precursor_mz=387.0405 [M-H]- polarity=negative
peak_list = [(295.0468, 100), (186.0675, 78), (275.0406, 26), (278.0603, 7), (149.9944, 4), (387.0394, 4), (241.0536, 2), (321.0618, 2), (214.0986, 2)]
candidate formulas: C14H14F2N4O3S2 (+0.6 ppm), C14H17ClF4N2S2 (+5.1 ppm), C13H19Cl2F5OS (+6.2 ppm), C17H10F2N4O3S (+9.3 ppm); 227 CHNOPSFCl formulas within 10 ppm
formula: C14H14F2N4O3S2
fragments: 295.0468 C12H9F2N4OS-, 275.0406 C12H8FN4OS-, 149.9944 C3H2F2N3S-
rdbe: 9
smiles: Cc1cc(N2CCCS2(=O)=O)ccc1C(=O)Nc1nnc(C(F)F)s1
instrument: Bruker timsTOF Pro 2
collision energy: 40 eV
ccs: 191.9
